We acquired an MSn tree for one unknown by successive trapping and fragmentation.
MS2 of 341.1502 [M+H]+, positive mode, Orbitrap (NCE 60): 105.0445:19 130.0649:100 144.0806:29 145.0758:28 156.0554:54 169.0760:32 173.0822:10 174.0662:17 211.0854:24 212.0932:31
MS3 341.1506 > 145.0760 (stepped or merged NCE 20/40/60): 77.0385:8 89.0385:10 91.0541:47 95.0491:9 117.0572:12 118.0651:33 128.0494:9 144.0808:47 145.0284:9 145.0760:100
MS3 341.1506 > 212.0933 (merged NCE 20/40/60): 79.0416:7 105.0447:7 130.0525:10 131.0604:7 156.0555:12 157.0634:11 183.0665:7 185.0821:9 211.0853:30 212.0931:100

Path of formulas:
C20H17N6+ -(C9H7N)-> C11H10N5+
{"formula": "C20H16N6", "smiles": "c1ccc(-c2ccnc3nc(CCc4c[nH]c5ccccc45)nn23)nc1", "name": "2-[2-(1H-indol-3-yl)ethyl]-7-(pyridin-2-yl)[1,2,4]triazolo[1,5-a]pyrimidine"}
